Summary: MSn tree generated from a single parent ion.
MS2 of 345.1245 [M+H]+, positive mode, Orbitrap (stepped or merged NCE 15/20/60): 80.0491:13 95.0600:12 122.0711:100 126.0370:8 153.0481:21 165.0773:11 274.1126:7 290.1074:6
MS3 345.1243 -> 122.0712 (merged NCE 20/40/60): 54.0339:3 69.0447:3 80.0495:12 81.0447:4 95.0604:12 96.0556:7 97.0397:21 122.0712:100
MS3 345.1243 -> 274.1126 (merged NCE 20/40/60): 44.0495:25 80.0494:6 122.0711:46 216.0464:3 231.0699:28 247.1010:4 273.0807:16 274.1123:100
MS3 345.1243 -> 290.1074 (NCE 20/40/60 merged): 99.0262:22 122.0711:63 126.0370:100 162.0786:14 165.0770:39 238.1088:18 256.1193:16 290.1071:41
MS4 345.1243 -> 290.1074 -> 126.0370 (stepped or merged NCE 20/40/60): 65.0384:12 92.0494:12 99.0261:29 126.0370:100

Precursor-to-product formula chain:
C14H17N8OS+ -(C8H9N5OS)-> C6H8N3+
Q: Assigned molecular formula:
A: C14H16N8OS
Q: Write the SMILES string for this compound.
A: c1nnnn1-c1sc(C)c(C)c1C(=O)NCCNc1ncccn1
